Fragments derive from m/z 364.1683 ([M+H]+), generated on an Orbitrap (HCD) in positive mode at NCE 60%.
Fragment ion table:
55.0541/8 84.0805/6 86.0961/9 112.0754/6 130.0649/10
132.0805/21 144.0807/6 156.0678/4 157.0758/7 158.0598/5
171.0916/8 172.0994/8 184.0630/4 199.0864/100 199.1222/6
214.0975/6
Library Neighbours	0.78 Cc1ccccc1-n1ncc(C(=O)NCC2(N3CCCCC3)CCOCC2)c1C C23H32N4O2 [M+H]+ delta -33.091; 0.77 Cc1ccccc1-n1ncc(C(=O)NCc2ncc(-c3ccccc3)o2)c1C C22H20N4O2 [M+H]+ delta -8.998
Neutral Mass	363.1617
Formula	C18H25N3O3S
Smiles	Cc1ccccc1-n1ncc(C(=O)N(C)CC(C)(C)S(C)(=O)=O)c1C
